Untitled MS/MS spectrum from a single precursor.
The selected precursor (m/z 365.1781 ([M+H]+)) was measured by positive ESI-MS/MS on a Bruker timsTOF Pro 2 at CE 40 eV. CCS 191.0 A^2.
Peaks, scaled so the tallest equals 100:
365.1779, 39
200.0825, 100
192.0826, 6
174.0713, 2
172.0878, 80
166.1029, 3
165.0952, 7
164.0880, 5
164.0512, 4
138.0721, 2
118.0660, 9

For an [M+H]+ ion, the uncharged species has mass 365.1781 - 1.0073 = 364.1708 Da.
Elemental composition C21H21FN4O (+2.4 ppm, RDBE 13), picked from 66 formulas within 10 ppm.
Formulas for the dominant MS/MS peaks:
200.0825 C11H10N3O+, loss of C10H12FN
192.0826 C11H11FNO+, loss of C10H11N3
166.1029 C10H13FN+, loss of C11H9N3O
165.0952 C10H12FN+, loss of C11H10N3O
164.0880 C10H11FN+, loss of C11H11N3O
164.0512 C9H7FNO+, loss of C12H15N3
Annotation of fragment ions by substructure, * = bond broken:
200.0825 *C(=O)Cc1nnc(-c2ccccc2)n1C
192.0826 *C(=O)N1CCCc2cc(F)cc(C)c21
166.1029 *N1CCCc2cc(F)cc(C)c21
165.0952 *N1CCCc2cc(F)cc(C)c21
Record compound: 1-(6-fluoro-8-methyl-1,2,3,4-tetrahydroquinolin-1-yl)-2-(4-methyl-5-phenyl-4H-1,2,4-triazol-3-yl)ethan-1-one [C21H21FN4O] Cc1cc(F)cc2c1N(C(=O)Cc1nnc(-c3ccccc3)n1C)CCC2
